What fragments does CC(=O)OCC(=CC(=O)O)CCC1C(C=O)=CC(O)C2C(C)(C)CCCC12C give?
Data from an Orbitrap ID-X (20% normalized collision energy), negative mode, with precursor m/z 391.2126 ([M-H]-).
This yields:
[59.0136, 100] "C2H3O2-";[267.2102, 3];[269.1897, 11] "C19H25O-";[287.2000, 25] "C19H27O2-";[295.1684, 2] "C20H23O2-";[305.2103, 33] "C19H29O3-";
[311.1997, 11] "C21H27O2-";[313.1790, 8] "C20H25O3-";[329.2100, 8] "C21H29O3-";[331.1892, 11] "C20H27O4-";[349.1996, 3] "C20H29O5-";[391.2102, 37] "C22H31O6-"
